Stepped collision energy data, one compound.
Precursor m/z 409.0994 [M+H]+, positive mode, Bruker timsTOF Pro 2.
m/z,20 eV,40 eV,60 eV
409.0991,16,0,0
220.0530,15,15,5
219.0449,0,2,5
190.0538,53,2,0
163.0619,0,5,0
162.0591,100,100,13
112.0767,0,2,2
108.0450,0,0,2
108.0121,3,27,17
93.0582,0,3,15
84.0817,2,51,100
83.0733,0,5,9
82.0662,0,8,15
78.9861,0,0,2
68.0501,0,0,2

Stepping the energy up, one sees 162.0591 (C6H12NO2S+) lose its lead to 84.0817 (C5H10N+).
Assign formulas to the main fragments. 220.0530 C12H11ClNO+; 190.0538 C7H12NO3S+; 162.0591 C6H12NO2S+; 108.0121 C2H6NO2S+; 93.0582 C6H7N+; 84.0817 C5H10N+; 82.0662 C5H8N+
Provide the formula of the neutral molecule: C19H21ClN2O4S
Please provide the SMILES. CS(=O)(=O)N1CCC(C(=O)Nc2ccc(Oc3ccccc3Cl)cc2)CC1
